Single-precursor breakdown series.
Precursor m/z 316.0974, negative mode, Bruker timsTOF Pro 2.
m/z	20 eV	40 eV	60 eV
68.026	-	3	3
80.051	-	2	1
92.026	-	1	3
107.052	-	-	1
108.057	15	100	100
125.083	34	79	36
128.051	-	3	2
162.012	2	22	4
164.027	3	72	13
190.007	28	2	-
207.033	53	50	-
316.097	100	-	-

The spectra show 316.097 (C15H15ClN5O-) as the strongest signal at low energy, with 108.057 (C5H6N3-) taking its place at high energy.
Q: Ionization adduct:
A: [M-H]-
Q: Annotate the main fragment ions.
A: 207.033 C10H8ClN2O-, 190.007 C10H5ClNO-, 164.027 C9H7ClN-, 162.012 C9H5ClN-, 125.083 C5H9N4-, 108.057 C5H6N3-
Q: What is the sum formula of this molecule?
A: C15H16ClN5O
Q: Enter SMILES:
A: CC(C)(NC(=O)Cc1c[nH]c2cc(Cl)ccc12)c1nnc[nH]1
